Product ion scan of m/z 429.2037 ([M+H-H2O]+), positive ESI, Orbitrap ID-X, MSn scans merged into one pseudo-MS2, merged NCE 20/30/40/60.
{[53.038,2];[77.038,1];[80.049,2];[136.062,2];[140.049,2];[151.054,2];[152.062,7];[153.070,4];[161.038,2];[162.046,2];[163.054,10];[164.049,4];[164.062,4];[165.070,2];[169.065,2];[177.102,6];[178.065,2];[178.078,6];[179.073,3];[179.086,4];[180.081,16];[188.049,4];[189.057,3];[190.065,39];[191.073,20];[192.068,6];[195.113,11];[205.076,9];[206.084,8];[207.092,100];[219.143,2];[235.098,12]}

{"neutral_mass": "446.2066", "formula": "C24H26N6O3", "fragments": "235.098 C14H11N4+; 207.092 C14H11N2+; 206.084 C14H10N2+; 205.076 C14H9N2+; 195.113 C10H15N2O2+; 177.102 C10H13N2O+; 163.054 C13H7+; 152.062 C12H8+", "groups": "carboxylic acid, alcohol, benzene ring, imidazole", "smiles": "CCCc1nc(C(C)(C)O)c(C(=O)O)n1Cc1ccc(-c2ccccc2-c2nn[nH]n2)cc1", "name": "Olmesartan"}
